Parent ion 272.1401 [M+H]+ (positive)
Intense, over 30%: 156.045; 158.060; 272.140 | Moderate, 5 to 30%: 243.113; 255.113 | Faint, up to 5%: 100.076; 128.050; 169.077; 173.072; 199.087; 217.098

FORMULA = C15H17N3O2
PRECURSOR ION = C15H18N3O2+
NEUTRAL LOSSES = H3N (ammonia) to 255.113
DIAGNOSTIC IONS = 100.076 = methylene-morpholinium
RDBE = 9
GROUPS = amide, primary amine, benzene ring, pyridine, morpholine
SMILES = NCC1CN(C(=O)c2cccc3ncccc23)CCO1
NAME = 1-[4-(quinoline-5-carbonyl)morpholin-2-yl]methanamine
INSTRUMENT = Bruker timsTOF Pro 2
COLLISION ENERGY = 20 eV
